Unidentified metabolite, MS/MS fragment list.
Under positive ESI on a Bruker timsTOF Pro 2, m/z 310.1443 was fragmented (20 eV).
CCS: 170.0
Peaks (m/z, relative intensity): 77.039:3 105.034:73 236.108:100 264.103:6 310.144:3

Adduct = [M+H]+
Formula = C19H19NO3
Smiles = CCOC(=O)C1(NC(=O)c2ccccc2)Cc2ccccc2C1
